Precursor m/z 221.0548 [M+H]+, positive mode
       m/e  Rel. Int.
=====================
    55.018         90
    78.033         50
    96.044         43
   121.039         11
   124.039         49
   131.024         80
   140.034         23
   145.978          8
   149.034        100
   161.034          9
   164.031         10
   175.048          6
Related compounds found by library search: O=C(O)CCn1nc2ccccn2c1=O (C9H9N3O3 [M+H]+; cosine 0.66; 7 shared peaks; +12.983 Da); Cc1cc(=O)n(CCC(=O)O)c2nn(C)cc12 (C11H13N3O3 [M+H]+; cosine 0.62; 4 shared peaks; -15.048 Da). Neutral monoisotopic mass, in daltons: 220.0484. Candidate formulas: C6H12F3O3P (-0.4 ppm), C5H8F4N2O3 (+1.9 ppm), C8H10F2N2OS (-3.0 ppm), C10H8N2O4 (-4.0 ppm); 9 CHNOPSFCl formulas within 5 ppm. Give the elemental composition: C10H8N2O4. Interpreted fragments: 161.034 C8H5N2O2+, 149.034 C7H5N2O2+, 131.024 C7H3N2O+, 121.039 C6H5N2O+, 78.033 C5H4N+, 55.018 C3H3O+. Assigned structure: O=C(O)CCN1C(=O)c2cccnc2C1=O. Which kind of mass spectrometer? Orbitrap ID-X. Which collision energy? 60% (normalized).
